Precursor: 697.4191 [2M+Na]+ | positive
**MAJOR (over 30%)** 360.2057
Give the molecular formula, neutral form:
C21H27N3O
MS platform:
Bruker timsTOF Pro 2
Collision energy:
40 eV
CCS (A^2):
269.0
